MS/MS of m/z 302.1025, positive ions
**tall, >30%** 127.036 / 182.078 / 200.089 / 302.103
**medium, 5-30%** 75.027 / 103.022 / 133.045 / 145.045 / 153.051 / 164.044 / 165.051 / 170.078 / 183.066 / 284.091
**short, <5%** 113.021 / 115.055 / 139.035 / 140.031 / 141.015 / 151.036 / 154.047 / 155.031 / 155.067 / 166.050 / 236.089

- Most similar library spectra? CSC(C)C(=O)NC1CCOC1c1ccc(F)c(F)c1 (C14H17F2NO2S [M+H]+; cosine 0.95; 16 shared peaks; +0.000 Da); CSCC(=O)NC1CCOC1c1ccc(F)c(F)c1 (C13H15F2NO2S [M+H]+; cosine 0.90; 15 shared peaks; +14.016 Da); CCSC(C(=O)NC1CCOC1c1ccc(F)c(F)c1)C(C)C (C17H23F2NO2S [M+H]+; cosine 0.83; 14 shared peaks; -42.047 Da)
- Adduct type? [M+H]+
- Formulas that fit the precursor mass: C8H17ClFN5O4 (-0.3 ppm), C14H17F2NO2S (+1.4 ppm), C11H15F4NO4 (+5.0 ppm), C14H20FNOS2 (-6.0 ppm), C14H14F3NO3 (+8.8 ppm); 40 CHNOPSFCl formulas within 10 ppm
- Write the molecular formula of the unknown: C14H17F2NO2S
- Fragment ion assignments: 200.089 C10H12F2NO+, 182.078 C10H10F2N+, 165.051 C10H7F2+, 127.036 C7H5F2+, 75.027 C3H7S+
- Any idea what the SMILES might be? CSCCC(=O)NC1CCOC1c1ccc(F)c(F)c1
- Which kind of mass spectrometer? Bruker timsTOF Pro 2
- Energy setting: 20/40/60 eV combined
- CCS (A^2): 166.5
